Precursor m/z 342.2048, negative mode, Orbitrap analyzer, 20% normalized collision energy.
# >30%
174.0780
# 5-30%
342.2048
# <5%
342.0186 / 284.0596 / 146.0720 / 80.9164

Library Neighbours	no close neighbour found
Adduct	[M-H]-
Formula	C17H25N7O
Fragments	174.0780 C8H8N5-
Smiles	Cc1nnnn1-c1cccc(NC(=O)NCCN2CCC(C)CC2)c1
